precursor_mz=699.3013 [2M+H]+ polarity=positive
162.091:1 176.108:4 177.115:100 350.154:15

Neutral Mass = 349.1460
Formula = C17H23N3O3S
Fragments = 176.108 C11H14NO+
Smiles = COc1ccc(C)c2c1N(S(=O)(=O)c1cn(C(C)C)cn1)CCC2
Instrument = Bruker timsTOF Pro 2
Collision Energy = 40 eV
Ccs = 251.0
